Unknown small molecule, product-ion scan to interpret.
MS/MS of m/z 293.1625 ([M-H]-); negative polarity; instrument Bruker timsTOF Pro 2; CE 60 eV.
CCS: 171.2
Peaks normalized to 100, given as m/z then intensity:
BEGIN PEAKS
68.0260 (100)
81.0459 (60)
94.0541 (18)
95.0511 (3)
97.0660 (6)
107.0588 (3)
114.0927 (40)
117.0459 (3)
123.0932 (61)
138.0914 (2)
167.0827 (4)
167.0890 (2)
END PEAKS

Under [M-H]-, neutral M equals 293.1625 + 1.0073 = 294.1698 Da.
13 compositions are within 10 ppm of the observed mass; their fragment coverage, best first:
C14H22N4O3 +2.0 ppm, 99%
C8H23N8O2P +5.5 ppm, 98%
C11H26N4O3S -9.5 ppm, 98%
C11H23FN4O4 -1.9 ppm, 97%
The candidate C14H22N4O3 wins on explained fragment intensity; error +2.0 ppm, RDBE 6.
Interpretation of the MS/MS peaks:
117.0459 C7H5N2-, loss of C7H16N2O3
114.0927 C6H12NO-, loss of C8H9N3O2
97.0660 C6H9O-, loss of C8H12N4O2
95.0511 C6H7O-, loss of C8H14N4O2
94.0541 C5H6N2-, loss of C9H15N2O3
81.0459 C4H5N2-, loss of C10H16N2O3
68.0260 C2H2N3-, loss of C12H19NO3
Substructure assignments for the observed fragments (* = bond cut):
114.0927 *NC(=O)CCC(C)C
97.0660 *C(=O)CCC(C)C
68.0260 *n1ccnn1
The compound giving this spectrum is (3R,4S)-3-(4-methylpentanamido)-4-(1H-1,2,3-triazol-1-yl)cyclopentane-1-carboxylic acid, C14H22N4O3, SMILES CC(C)CCC(=O)NC1CC(C(=O)O)CC1n1ccnn1.
